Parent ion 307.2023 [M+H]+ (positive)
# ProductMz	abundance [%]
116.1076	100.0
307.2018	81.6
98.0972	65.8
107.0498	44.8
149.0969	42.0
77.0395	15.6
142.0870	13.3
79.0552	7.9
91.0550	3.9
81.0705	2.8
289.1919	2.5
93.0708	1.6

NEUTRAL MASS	306.1943
FORMULA	C17H26N2O3
PRECURSOR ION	C17H27N2O3+
FRAGMENTS	149.0969 C10H13O+, 142.0870 C7H12NO2+, 116.1076 C6H14NO+, 107.0498 C7H7O+, 98.0972 C6H12N+, 91.0550 C7H7+, 79.0552 C6H7+, 77.0395 C6H5+
GROUPS	alcohol; urea; benzene ring; pyrrolidine
SMILES	CCCOc1cccc(CNC(=O)N2CCC(C(C)O)C2)c1
INSTRUMENT	Bruker timsTOF Pro 2
COLLISION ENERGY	20/40/60 eV combined
CCS	180.5
